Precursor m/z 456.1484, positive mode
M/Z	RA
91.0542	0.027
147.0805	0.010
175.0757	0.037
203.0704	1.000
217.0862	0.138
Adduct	[M+H]+
Candidate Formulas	C16H24ClF6N3O3 (+0.2 ppm), C24H25NO6S (+1.9 ppm), C22H28ClFNO4P (-3.8 ppm), C15H22N9O6P (-4.3 ppm); 129 CHNOPSFCl formulas within 5 ppm
Formula	C24H25NO6S
Diagnostic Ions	91.0542 = benzyl/tropylium
Rdbe	13
Smiles	Cc1c(CCC(=O)NC(CSCc2ccccc2)C(=O)O)c(=O)oc2c(C)c(O)ccc12
Name	EiM07-29140
Instrument	Orbitrap ID-X
Collision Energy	NCE 60
